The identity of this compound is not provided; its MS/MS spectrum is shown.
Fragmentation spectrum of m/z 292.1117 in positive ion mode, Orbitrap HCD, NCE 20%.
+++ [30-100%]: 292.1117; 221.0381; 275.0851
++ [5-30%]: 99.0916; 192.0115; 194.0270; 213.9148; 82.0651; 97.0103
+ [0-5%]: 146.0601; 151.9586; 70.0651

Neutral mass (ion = [M+H]+): 292.1117 - 1.0073 = 291.1044 Da.
5 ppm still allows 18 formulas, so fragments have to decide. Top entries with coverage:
C6H19ClFN7OS 0.0 ppm, 89%
C8H16F3N3O5 +0.7 ppm, 89%
C14H17N3O2S +0.9 ppm, 96%
The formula C14H17N3O2S best accounts for the observed fragments, at +0.9 ppm and RDBE 8.
Interpreting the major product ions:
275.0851 C14H15N2O2S+, loss of ammonia (H3N)
221.0381 C10H9N2O2S+, loss of C4H9N
194.0270 C9H8NO2S+, loss of C5H10N2
192.0115 C9H6NO2S+, loss of C5H12N2
99.0916 C5H11N2+, loss of C9H7NO2S
82.0651 C5H8N+, loss of C9H10N2O2S
Assign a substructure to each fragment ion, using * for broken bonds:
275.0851 *C1CCN(S(=O)(=O)c2cccc3cnccc23)CC1
194.0270 *S(=O)(=O)c1cccc2cnccc12
192.0115 *S(=O)(=O)c1cccc2cnccc12
99.0916 *N1CCC(N)CC1
In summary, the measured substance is c12ccncc1cccc2S(=O)(=O)N1CCC(N)CC1, of composition C14H17N3O2S.
